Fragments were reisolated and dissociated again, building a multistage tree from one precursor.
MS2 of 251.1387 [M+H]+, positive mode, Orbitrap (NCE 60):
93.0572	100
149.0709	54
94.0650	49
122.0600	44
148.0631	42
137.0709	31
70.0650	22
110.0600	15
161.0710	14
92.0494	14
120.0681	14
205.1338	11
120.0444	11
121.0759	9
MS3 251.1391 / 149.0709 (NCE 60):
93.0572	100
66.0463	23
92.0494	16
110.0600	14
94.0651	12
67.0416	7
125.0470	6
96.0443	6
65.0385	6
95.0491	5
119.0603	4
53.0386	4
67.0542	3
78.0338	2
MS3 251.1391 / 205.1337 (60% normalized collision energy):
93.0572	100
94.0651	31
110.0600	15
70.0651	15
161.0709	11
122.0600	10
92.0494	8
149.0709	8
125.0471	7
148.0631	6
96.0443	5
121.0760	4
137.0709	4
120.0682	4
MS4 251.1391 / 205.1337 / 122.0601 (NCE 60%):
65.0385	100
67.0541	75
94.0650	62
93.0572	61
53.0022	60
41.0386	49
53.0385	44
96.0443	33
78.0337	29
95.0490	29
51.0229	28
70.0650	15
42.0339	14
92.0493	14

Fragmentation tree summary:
C13H19N2O3+, minus C5H10O2 gives C8H9N2O+
C13H19N2O3+, minus CH2O2 gives C12H17N2O+, minus C5H9N gives C7H8NO+
{"formula": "C13H18N2O3", "smiles": "Cc1cncc(C(=O)NC(CC(C)C)C(=O)O)c1"}
